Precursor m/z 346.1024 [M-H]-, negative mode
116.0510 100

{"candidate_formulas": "C20H17N3OS (+1.3 ppm), C10H15F2N9OS (+2.4 ppm), C15H17F4N3S (+5.0 ppm); 79 CHNOPSFCl formulas within 10 ppm", "formula": "C20H17N3OS", "fragments": "116.0510 C8H6N-", "name": "2-(4-cyanophenyl)-N-[1-(4-phenyl-1,3-thiazol-2-yl)ethyl]acetamide", "smiles": "CC(NC(=O)Cc1ccc(C#N)cc1)c1nc(-c2ccccc2)cs1", "instrument": "Bruker timsTOF Pro 2", "collision_energy": "40 eV", "ccs": "191.6"}
